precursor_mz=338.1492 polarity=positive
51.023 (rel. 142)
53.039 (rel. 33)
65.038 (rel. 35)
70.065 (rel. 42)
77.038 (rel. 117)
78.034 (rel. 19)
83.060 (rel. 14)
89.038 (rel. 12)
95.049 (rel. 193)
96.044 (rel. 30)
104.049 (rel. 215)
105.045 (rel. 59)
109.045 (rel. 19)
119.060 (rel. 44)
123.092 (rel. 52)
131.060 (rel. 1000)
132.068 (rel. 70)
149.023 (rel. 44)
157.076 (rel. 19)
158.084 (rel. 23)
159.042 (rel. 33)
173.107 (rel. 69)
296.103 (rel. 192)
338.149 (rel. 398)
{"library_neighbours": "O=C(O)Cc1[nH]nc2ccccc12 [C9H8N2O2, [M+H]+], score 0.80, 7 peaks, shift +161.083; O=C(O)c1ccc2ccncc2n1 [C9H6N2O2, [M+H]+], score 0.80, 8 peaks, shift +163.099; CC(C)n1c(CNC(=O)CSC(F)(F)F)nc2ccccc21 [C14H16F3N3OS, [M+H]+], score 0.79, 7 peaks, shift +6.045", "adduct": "[M+H]+", "neutral_mass": "337.1426", "formula": "C19H19N3O3", "fragments": "296.103 C16H14N3O3+, 131.060 C8H7N2+, 104.049 C7H6N+, 95.049 C6H7O+, 77.038 C6H5+", "groups": "amide, benzene ring, imidazole", "smiles": "CC(C)n1cnc2cc(CNC(=O)c3ccc4c(c3)OCO4)ccc21", "name": "N-{[1-(PROPAN-2-YL)-1H-1,3-BENZODIAZOL-5-YL]METHYL}-2H-1,3-BENZODIOXOLE-5-CARBOXAMIDE", "instrument": "Orbitrap ID-X, MSn scans merged into one pseudo-MS2", "collision_energy": "stepped or merged NCE 20/40/45/60"}
